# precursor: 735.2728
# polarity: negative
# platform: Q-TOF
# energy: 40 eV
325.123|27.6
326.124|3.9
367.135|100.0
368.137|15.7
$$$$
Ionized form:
[2M-H]-
Uncharged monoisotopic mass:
368.1406
Formula:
C17H24N2O5S
Report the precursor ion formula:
C34H47N4O10S2-
Canonical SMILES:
CCc1sc(C(=O)N2CCOC(CN(CC(=O)O)C(C)=O)C2)cc1C
What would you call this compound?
2-(N-{[4-(5-ethyl-4-methylthiophene-2-carbonyl)morpholin-2-yl]methyl}acetamido)acetic acid
